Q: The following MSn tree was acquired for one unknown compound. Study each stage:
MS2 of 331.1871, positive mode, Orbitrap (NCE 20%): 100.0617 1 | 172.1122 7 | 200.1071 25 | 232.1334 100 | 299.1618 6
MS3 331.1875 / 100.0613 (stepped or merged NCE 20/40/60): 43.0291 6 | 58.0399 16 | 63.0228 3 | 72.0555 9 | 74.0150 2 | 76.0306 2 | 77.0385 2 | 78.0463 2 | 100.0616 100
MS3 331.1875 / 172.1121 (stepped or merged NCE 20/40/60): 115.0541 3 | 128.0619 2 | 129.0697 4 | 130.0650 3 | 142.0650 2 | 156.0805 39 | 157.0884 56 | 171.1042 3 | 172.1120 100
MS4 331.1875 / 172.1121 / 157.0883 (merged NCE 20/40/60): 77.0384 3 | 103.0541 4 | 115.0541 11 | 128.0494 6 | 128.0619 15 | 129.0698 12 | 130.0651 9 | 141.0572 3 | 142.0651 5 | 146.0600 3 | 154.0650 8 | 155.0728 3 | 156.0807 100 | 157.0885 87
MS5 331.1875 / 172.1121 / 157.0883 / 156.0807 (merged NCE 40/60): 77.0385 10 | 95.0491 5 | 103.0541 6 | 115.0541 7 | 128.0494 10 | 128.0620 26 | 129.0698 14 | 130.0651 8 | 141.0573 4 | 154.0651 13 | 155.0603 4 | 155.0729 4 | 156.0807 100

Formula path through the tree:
C16H23N6O2+, minus C14H17NO2 gives C2H6N5+
C16H23N6O2+, minus C4H9N5O2 gives C12H14N+, minus CH3 gives C11H11N+, minus H gives C11H10N+
What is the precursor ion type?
[M+H]+
Molecular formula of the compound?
C16H22N6O2
Which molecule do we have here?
methyl 7,9-dimethyl-5-((2-methyl-2H-tetrazol-5-yl)amino)-2,3,4,5-tetrahydro-1H-benzo[b]azepine-1-carboxylate
Which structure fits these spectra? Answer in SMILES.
COC(=O)N1CCCC(Nc2nnn(C)n2)c2cc(C)cc(C)c21
